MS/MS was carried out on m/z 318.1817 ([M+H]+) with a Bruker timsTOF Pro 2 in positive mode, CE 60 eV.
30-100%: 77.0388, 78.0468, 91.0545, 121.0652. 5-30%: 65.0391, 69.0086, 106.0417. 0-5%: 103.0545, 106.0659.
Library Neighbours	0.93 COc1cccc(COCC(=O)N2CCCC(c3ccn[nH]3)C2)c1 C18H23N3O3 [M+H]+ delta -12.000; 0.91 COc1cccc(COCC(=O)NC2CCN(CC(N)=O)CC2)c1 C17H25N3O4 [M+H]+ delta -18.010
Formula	C17H23N3O3
Smiles	COc1cccc(CNC(=O)CCCc2nc(C(C)C)no2)c1
